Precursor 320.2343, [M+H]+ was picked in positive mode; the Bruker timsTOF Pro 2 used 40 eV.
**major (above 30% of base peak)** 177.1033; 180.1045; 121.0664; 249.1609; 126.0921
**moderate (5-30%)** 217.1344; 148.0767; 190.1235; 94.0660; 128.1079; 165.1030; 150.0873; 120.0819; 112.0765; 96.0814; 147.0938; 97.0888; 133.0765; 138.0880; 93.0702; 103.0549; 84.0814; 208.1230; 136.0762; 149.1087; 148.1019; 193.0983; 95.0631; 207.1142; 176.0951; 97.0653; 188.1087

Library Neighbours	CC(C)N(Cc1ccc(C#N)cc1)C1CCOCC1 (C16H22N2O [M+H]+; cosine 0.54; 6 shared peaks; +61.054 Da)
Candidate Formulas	C15H30FN3O3 (-0.3 ppm), C18H29N3O2 (+3.3 ppm), C13H27F2N7 (-8.1 ppm), C11H26FN9O (+8.1 ppm); 10 CHNOPSFCl formulas within 10 ppm
Formula	C18H29N3O2
Precursor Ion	C18H30N3O2+
Fragments	249.1609 C14H21N2O2+, 217.1344 C13H17N2O+, 190.1235 C12H16NO+, 180.1045 C10H14NO2+, 177.1033 C10H13N2O+, 148.0767 C9H10NO+, 126.0921 C7H12NO+, 121.0664 C8H9O+
Name	3-{[(2S,4S)-4-methoxy-2-[(pyrrolidin-1-yl)methyl]pyrrolidin-1-yl]methyl}-4,5,6,7-tetrahydro-1,2-benzoxazole
Smiles	COC1CC(CN2CCCC2)N(Cc2noc3c2CCCC3)C1
